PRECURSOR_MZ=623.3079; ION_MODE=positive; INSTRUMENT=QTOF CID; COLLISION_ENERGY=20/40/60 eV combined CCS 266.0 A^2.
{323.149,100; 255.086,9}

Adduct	[2M+Na]+
Formula	C16H20N4O2
Rdbe	9
Smiles	Cc1cc(C)nc(-n2cc(C(=O)OC3CCCC3)c(C)n2)n1
